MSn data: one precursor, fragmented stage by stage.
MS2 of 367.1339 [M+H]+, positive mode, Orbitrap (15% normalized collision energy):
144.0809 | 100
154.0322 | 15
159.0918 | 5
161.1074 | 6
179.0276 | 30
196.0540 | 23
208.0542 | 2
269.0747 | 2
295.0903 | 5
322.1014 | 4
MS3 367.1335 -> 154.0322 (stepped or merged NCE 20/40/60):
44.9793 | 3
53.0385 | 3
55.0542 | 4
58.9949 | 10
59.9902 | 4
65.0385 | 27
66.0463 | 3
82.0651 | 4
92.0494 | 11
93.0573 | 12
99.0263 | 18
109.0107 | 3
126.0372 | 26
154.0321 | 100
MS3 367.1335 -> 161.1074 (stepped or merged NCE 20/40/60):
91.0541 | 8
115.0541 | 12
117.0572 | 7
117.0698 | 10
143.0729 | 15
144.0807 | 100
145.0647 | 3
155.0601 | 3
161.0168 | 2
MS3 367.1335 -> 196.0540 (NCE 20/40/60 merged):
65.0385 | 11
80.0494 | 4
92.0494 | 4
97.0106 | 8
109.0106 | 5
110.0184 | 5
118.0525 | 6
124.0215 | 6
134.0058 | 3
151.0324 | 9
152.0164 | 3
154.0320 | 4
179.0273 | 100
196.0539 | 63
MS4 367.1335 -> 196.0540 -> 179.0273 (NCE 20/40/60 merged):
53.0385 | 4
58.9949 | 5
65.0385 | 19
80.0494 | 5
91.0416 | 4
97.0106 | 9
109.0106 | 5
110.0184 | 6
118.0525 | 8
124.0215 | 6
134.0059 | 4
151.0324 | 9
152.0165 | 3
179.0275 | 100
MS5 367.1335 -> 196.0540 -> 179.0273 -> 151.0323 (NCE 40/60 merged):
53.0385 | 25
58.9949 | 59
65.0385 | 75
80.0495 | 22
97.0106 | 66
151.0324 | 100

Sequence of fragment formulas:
C18H19N6OS+ -(C11H11N5)-> C7H8NOS+
C18H19N6OS+ -(C8H6N4OS)-> C10H13N2+
1. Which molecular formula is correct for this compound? C18H18N6OS
2. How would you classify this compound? Indoles
3. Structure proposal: Cc1sc(-n2cnnn2)c(C(=O)NCCc2c[nH]c3ccccc23)c1C
